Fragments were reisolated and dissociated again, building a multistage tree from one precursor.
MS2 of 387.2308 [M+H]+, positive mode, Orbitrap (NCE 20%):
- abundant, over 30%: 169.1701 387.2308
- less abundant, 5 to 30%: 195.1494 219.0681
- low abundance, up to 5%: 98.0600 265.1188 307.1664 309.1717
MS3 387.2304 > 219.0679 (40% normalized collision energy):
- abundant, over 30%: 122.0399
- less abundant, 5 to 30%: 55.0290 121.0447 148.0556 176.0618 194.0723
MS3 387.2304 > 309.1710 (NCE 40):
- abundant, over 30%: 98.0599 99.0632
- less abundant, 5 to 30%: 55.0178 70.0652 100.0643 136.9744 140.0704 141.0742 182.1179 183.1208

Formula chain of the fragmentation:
C20H28FN6O+ -(C10H20N2)-> C10H8FN4O+
C20H28FN6O+ -(C2H7FN2)-> C18H21N4O+
formula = C20H27FN6O
smiles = CN1CCC(C2CCN(C(=O)NCc3nc(-c4ccc(F)cc4)n[nH]3)C2)CC1
